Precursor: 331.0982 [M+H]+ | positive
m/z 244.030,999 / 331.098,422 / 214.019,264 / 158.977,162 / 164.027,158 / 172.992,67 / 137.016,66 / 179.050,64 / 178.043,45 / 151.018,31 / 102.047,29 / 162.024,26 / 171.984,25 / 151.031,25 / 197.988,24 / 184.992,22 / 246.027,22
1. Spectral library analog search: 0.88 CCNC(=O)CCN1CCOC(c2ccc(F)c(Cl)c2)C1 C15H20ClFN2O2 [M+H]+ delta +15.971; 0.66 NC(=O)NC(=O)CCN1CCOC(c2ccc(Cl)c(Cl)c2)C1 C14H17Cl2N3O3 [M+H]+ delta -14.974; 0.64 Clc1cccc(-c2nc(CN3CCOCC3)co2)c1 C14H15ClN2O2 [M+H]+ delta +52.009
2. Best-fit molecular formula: C15H20Cl2N2O2
3. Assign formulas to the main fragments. 244.030 C11H12Cl2NO+, 214.019 C10H10Cl2N+, 172.992 C8H7Cl2+, 164.027 C9H7ClN+, 158.977 C7H5Cl2+
4. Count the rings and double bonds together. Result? 6
5. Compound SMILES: CCNC(=O)CCN1CCOC(c2ccc(Cl)c(Cl)c2)C1
6. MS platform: Bruker timsTOF Pro 2
7. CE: 20/40/60 eV combined
8. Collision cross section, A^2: 182.9
